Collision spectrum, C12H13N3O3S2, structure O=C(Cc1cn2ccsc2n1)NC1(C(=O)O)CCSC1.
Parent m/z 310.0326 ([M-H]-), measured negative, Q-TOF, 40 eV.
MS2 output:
220.055,100 [C10H10N3OS-]; 207.963,10
162.998,8 [C7H3N2OS-]; 162.067,22
146.028,43 [C5H8NO2S-]; 144.001,5
137.018,48 [C6H5N2S-]; 135.002,14 [C6H3N2S-]
110.006,9 [C5H4NS-]; 102.037,30 [C4H8NS-]
